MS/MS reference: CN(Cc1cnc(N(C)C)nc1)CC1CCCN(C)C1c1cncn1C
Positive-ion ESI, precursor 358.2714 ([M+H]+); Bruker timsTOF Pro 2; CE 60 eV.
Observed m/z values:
Short: 109.076, 120.081, 124.086, 138.102. Medium: 83.061, 107.061. Tall: 136.087.
